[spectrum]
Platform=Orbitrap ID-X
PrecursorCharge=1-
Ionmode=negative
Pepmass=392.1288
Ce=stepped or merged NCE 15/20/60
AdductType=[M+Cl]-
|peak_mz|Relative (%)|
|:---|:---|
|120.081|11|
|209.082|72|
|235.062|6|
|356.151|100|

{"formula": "C21H19N5O", "fragments": "356.151 C21H18N5O-; 209.082 C12H9N4-; 120.081 C8H10N-", "groups": "urea; benzene ring; pyridine; imidazole", "name": "1-(3,4-DIMETHYLPHENYL)-3-[2-(PYRIDIN-4-YL)IMIDAZO[1,2-A]PYRIDIN-3-YL]UREA", "smiles": "Cc1ccc(NC(=O)Nc2c(-c3ccncc3)nc3ccccn23)cc1C"}
